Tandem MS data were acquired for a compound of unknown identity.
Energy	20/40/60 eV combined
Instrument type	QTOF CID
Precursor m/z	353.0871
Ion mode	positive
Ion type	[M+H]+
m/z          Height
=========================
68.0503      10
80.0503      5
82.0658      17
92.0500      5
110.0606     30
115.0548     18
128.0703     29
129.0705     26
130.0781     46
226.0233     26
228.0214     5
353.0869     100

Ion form [M+H]+; neutral M computed as 353.0871 - 1.0073 = 352.0798.
The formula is C16H21BrN2O2 (+3.4 ppm, RDBE 7).
Fragment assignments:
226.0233 C10H13BrN+, loss of C6H9NO2
130.0781 C10H10+, loss of C6H12BrN2O2
129.0705 C10H9+, loss of C6H13BrN2O2
128.0703 C6H10NO2+, loss of C10H12BrN
110.0606 C6H8NO+, loss of C10H14BrNO
92.0500 C6H6N+, loss of C10H16BrNO2
82.0658 C5H8N+, loss of C11H14BrNO2
80.0503 C5H6N+, loss of C11H16BrNO2
68.0503 C4H6N+, loss of C12H16BrNO2
Substructure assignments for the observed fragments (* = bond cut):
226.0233 *NC1(c2cc(Br)ccc2C)CC1
130.0781 *c1ccc(C)c(C2(*)CC2)c1
129.0705 *c1ccc(C)c(C2(*)CC2)c1
128.0703 *C(=O)CC1CNCC1O
Assigned: rac-N-[1-(5-bromo-2-methylphenyl)cyclopropyl]-2-[(3R,4S)-4-hydroxypyrrolidin-3-yl]acetamide / C16H21BrN2O2 / Cc1ccc(Br)cc1C1(NC(=O)CC2CNCC2O)CC1
